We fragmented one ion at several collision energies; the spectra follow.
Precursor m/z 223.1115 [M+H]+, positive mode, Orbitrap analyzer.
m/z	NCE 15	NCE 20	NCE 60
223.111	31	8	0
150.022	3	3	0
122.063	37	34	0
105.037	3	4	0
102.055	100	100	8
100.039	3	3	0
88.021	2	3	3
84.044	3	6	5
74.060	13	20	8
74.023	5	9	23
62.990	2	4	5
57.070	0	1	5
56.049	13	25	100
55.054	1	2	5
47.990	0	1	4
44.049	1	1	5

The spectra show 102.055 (C4H8NO2+) as the strongest signal at low energy, with 56.049 (C3H6N+) taking its place at high energy.
1. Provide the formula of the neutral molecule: C8H18N2O3S
2. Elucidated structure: CCCCS(=N)(=O)CCC(N)C(=O)O
3. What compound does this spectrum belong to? l-buthionine sulfoximine
